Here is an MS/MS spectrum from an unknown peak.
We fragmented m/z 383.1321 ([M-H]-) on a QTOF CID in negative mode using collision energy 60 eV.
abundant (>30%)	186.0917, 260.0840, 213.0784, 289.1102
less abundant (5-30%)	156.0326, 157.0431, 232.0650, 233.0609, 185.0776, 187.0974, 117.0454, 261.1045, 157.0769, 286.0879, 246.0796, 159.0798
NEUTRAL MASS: 384.1398
PRECURSOR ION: C20H17F2N4O2-
FRAGMENTS: 213.0784 C11H9N4O-; 186.0917 C12H12NO-; 157.0769 C10H9N2-
FORMULA: C20H18F2N4O2
RDBE: 13
GROUPS: amide; benzene ring
SMILES: FC1(F)CC1Oc1ccc(C(=O)Nc2ccccc2-c2nc(CC)n[nH]2)cc1
